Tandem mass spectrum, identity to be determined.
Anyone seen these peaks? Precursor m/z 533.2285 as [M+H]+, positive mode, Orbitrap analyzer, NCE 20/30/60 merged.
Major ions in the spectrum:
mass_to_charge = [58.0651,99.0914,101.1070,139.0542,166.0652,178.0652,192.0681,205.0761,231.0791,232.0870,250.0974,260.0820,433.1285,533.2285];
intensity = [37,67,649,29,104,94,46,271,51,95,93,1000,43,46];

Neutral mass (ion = [M+H]+): 533.2285 - 1.0073 = 532.2212 Da.
Mass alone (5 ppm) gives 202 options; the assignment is C29H27F3N6O, error +2.6 ppm, RDBE 18.
Fragment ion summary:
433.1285 C24H16F3N4O+, loss of C5H12N2
260.0820 C16H10N3O+, loss of C13H18F3N3
232.0870 C15H10N3+, loss of C14H18F3N3O
101.1070 C5H13N2+, loss of C24H15F3N4O
99.0914 C5H11N2+, loss of C24H17F3N4O
Substructure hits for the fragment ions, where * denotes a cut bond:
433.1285 *Cc1ccc(NC(=O)c2ccc(C)c(C#Cc3cnc4ccnn4c3)c2)cc1C(F)(F)F
260.0820 *C(=O)c1ccc(C)c(C#Cc2cnc3ccnn3c2)c1
232.0870 *c1ccc(C)c(C#Cc2cnc3ccnn3c2)c1
101.1070 *N1CCN(C)CC1
Output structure Cc1ccc(C(=O)Nc2ccc(CN3CCN(C)CC3)c(C(F)(F)F)c2)cc1C#Cc1cnc2ccnn2c1, formula C29H27F3N6O.
